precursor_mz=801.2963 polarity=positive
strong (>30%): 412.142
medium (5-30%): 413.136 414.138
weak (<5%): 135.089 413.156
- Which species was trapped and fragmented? [2M+Na]+
- neutral_monoisotopic_mass: 389.1522
- Neutral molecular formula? C18H23N5O3S
- Calc. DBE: 10
- Molecular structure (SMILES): CN(Cc1cn2c(n1)CCCC2)S(=O)(=O)c1ccc2c(c1)n(C)c(=O)n2C
- Instrument: Bruker timsTOF Pro 2
- CE: 60 eV
- Collision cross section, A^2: 277.7
